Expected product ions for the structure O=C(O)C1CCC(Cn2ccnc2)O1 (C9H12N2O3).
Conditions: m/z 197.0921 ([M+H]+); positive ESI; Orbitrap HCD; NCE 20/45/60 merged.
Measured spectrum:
197.092	100	C9H13N2O3+
69.044	29	C3H5N2+
55.054	23	C4H7+
83.049	22	C5H7O+
43.018	7	C2H3O+
101.059	4	C5H9O2+
179.082	3	C9H11N2O2+
57.033	3	C3H5O+
